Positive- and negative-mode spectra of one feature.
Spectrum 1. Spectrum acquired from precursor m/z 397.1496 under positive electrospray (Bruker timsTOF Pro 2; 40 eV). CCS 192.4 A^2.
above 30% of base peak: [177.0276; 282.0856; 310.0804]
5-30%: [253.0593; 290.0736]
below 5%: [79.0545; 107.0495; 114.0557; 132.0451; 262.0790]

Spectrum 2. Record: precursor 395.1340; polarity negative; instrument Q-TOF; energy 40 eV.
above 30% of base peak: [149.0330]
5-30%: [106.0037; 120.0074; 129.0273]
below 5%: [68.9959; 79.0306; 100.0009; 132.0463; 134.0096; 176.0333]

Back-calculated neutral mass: 396.1423 from 397.1496 as [M+H]+, 396.1413 from 395.1340 as [M-H]-.
Formula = C18H19F3N4O3
Fragments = from the [M+H]+ precursor, 310.0804 C14H11F3N3O2+; 290.0736 C14H10F2N3O2+; 282.0856 C13H11F3N3O+; 253.0593 C12H8F3N2O+; 177.0276 C6H4F3N2O+
Smiles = Cc1ccc(NC(=O)c2cnn(C)c2C(F)(F)F)cc1C(=O)N1CCOCC1
